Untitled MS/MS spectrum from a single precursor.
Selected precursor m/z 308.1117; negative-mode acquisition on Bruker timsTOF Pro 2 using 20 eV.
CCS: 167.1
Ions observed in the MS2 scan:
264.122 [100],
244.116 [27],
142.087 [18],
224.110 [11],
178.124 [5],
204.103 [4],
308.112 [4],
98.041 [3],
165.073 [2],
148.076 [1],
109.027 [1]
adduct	[M-H]-
neutral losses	CO2 (carbon dioxide) to 264.122
formula	C13H18F3NO4
smiles	CC1(C(=O)N2CCC(C(=O)O)(C(F)(F)F)C2)CCCOC1
